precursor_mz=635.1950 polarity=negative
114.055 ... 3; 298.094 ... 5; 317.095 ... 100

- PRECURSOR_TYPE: [2M-H]-
- Formula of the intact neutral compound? C16H15FN2O4
- Translate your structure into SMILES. O=C(O)C1CCCN1C(=O)Cc1coc(-c2ccc(F)cc2)n1
- Title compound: (2R)-1-{2-[2-(4-fluorophenyl)-1,3-oxazol-4-yl]acetyl}pyrrolidine-2-carboxylic acid
- Which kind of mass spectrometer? Bruker timsTOF Pro 2
- CE: 20 eV
- Collision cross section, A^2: 234.5
